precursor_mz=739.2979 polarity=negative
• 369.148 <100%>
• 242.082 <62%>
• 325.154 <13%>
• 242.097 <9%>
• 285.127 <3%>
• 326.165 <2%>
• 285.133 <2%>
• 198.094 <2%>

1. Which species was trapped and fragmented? [2M-H]-
2. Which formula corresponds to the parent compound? C20H22N2O5
3. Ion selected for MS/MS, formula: C40H43N4O10-
4. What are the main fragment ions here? 369.148 C20H21N2O5-; 325.154 C19H21N2O3-
5. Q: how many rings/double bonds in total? 11
6. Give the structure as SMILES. COc1cccc(Nc2ccccc2C(=O)N2CCOC(CC(=O)O)C2)c1
7. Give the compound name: 2-(4-{2-[(3-methoxyphenyl)amino]benzoyl}morpholin-2-yl)acetic acid
8. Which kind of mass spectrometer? Bruker timsTOF Pro 2
9. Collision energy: 40 eV
10. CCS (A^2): 261.5
